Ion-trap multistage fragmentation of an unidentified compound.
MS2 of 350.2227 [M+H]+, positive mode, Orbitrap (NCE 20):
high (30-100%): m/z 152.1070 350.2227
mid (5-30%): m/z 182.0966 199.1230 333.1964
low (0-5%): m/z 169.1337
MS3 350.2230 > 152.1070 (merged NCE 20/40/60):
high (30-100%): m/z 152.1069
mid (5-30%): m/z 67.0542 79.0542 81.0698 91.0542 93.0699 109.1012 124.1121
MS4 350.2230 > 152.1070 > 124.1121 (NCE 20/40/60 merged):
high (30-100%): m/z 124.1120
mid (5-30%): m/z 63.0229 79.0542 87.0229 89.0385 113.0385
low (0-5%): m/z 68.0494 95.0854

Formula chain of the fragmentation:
C22H28N3O+ -(C13H14N2)-> C9H14NO+ -(CO)-> C8H14N+
{"formula": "C22H27N3O", "smiles": "CC(NC(=O)CC1CC2CCC(C1)N2)c1ccc(-c2ccncc2)cc1"}
